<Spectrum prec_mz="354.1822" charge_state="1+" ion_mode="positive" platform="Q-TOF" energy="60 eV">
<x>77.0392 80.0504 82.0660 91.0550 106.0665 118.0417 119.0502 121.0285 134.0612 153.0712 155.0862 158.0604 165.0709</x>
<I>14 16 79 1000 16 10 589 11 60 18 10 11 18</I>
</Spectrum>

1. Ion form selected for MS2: [M+H]+
2. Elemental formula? C20H23N3O3
3. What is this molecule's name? 2-{[3-(4-aminopiperidine-1-carbonyl)phenyl]methoxy}benzamide
4. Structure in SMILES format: c1cc(COc2ccccc2C(N)=O)cc(C(=O)N2CCC(N)CC2)c1
